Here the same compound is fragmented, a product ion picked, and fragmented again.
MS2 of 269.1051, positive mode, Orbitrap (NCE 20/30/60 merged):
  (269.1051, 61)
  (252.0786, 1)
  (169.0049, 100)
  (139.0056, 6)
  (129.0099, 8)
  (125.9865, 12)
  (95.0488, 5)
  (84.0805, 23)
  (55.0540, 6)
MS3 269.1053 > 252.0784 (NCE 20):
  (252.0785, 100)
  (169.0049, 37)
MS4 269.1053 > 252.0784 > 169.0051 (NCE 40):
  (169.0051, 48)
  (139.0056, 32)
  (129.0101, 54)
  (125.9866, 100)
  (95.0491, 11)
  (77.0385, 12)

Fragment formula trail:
C13H18ClN2O2+ -(H3N)-> C13H15ClNO2+ -(C5H9N)-> C8H6ClO2+
{"adduct": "[M+H]+", "formula": "C13H17ClN2O2", "smiles": "COc1cc(Cl)ccc1C(=O)NC1CCNCC1"}
